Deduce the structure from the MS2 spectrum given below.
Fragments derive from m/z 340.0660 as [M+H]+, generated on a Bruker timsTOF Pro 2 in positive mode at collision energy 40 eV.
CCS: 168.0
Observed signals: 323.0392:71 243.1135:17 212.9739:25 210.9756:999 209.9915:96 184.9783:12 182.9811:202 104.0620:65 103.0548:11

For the [M+H]+ case the neutral comes to 340.0660 - 1.0073 = 339.0587 Da.
Elemental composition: C14H18BrN3O2, +1.4 ppm, RDBE 7.
Fragment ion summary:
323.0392 C14H16BrN2O2+, loss of ammonia (H3N)
210.9756 C9H8BrO+, loss of C5H11N3O
209.9915 C9H9BrN+, loss of C5H10N2O2
182.9811 C8H8Br+, loss of C6H11N3O2
104.0620 C8H8+, loss of C6H11BrN3O2
Structure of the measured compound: 3-(2-bromo-3,5-dimethylbenzamido)pyrrolidine-1-carboxamide, C14H18BrN3O2, Cc1cc(C)c(Br)c(C(=O)NC2CCN(C(N)=O)C2)c1.
